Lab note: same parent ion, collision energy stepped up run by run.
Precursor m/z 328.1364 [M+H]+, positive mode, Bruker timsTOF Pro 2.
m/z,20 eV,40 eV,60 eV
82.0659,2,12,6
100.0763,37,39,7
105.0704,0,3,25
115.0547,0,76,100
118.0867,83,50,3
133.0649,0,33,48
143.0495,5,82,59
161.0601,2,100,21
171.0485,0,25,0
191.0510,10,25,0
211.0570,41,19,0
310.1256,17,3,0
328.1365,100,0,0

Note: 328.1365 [C16H20F2NO4+] is the top peak at low CE, replaced by 115.0547 [C9H7+] once the energy is high.
formula: C16H19F2NO4
smiles: C(O)C1CC(O)CN1C(=O)C1CC1c1ccc(OC(F)F)cc1
